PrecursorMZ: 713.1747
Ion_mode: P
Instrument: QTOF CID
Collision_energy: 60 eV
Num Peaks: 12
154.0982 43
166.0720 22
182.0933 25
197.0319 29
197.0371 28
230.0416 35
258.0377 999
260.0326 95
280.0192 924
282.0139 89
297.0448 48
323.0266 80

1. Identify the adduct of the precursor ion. [2M+Na]+
2. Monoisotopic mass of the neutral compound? 345.0929
3. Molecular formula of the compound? C12H19N5O3S2
4. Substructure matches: amide; imide; urea; thioether; morpholine
5. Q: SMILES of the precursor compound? CCNC(=O)NC(=O)C(C)Sc1nnc(N2CCOCC2)s1
6. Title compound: 3-ethyl-1-(2-{[5-(morpholin-4-yl)-1,3,4-thiadiazol-2-yl]sulfanyl}propanoyl)urea
